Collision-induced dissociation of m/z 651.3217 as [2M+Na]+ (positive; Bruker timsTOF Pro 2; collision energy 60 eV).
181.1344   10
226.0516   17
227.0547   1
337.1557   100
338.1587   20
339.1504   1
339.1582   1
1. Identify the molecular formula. C15H26N2O3S
2. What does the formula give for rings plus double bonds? 4
3. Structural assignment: O=C(NCCS(=O)(=O)CC1CCC1)N1CC2CCCC2C1
